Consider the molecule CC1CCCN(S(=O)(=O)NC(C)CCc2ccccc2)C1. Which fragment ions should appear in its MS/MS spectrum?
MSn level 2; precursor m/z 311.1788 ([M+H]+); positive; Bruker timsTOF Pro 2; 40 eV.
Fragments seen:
m/z 69.0699 | 4 C5H9+; 84.0812 | 17 C5H10N+; 91.0545 | 100 C7H7+; 98.0966 | 34 C6H12N+; 100.1117 | 3 C6H14N+; 109.0071 | 12; 162.0591 | 14 C6H12NO2S+; 179.0861 | 4.
CCS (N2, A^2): 165.3
